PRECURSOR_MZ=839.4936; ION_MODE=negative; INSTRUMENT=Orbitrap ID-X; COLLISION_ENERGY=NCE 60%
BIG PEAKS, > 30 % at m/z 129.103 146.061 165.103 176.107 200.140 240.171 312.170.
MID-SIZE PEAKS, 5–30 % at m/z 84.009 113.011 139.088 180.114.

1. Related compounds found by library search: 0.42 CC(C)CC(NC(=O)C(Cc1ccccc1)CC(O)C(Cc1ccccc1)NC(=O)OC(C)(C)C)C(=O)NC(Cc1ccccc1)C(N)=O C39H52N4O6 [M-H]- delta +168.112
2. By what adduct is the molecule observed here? [M+HCOO]-
3. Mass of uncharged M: 794.4942
4. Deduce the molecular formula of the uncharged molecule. C43H66N6O8
5. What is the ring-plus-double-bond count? 14
6. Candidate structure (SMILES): CCN(CC)CCCCC(NC(=O)C(CC(C)C)NC(=O)C(C)NC(=O)C(Cc1ccccc1)NC(=O)c1ccc(C(C)(C)C)cc1)C(=O)NC(CO)C(=O)OC
